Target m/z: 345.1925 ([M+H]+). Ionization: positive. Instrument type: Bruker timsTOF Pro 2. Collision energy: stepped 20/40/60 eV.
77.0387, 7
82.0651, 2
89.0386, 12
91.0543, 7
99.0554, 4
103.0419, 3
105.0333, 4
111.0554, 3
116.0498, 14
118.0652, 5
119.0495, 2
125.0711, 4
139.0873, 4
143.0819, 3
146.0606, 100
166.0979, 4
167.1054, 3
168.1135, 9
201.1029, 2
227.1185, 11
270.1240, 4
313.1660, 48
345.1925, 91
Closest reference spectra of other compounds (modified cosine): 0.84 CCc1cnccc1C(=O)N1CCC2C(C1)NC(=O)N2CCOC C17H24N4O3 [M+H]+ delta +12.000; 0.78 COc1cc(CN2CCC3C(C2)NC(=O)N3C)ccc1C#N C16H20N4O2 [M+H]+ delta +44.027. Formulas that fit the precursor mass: C18H24N4O3 (+1.1 ppm), C10H29ClN8OS (-6.2 ppm), C18H29FO3S (+8.9 ppm); 43 CHNOPSFCl formulas within 10 ppm. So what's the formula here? C18H24N4O3. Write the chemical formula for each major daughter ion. 313.1660 C17H21N4O2+, 146.0606 C9H8NO+, 116.0498 C8H6N+. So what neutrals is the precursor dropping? CH4O (methanol) to 313.1660. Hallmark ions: 91.0543 = benzyl/tropylium; 77.0387 = phenyl. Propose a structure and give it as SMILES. COCCN1C(=O)NC2CN(Cc3ccc(C#N)c(OC)c3)CCC21.
